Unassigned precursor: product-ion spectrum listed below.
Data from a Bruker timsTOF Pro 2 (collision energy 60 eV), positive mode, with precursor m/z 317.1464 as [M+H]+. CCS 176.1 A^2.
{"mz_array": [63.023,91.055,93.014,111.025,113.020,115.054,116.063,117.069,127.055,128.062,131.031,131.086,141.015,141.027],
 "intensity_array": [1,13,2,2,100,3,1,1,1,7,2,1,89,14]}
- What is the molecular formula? C18H18F2N2O
- SMILES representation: NCC1CN(C(=O)c2cc(F)ccc2F)CC1c1ccccc1
